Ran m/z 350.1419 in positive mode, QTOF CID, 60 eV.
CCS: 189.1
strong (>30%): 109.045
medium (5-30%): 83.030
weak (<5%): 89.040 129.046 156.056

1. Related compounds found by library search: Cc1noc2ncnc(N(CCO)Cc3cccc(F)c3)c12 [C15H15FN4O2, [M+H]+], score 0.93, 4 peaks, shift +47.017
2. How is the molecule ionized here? [M+H]+
3. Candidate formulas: C19H16FN5O (+2.1 ppm), C20H25Cl2N (-5.1 ppm), C14H23NO9 (-7.6 ppm), C11H23ClF3N5S (+9.0 ppm); 63 CHNOPSFCl formulas within 10 ppm
4. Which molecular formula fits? C19H16FN5O
5. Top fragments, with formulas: 109.045 C7H6F+
6. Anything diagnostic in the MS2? 109.045 = fluorobenzyl
7. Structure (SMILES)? C(c1ccccc1F)N(C)C(=O)c1ccc(-n2ncc(C#N)c2N)cc1
